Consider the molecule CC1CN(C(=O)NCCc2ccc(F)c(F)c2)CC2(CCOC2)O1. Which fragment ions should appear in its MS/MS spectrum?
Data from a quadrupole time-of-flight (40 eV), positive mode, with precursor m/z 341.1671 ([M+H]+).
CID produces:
strong (>30%): 70.066 83.049 88.076 124.076 132.081 158.118
medium (5-30%): 82.065 112.113 130.065 140.108 141.051 178.087
CCS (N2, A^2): 175.0
